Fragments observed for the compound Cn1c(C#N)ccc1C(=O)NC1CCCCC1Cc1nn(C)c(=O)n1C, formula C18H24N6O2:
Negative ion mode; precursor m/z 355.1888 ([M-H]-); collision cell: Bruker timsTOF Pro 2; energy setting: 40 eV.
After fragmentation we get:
strong (>30%): 105.0462
medium (5-30%): 89.0150 90.0227 103.0304
weak (<5%): 249.1363
Collision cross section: 191.0
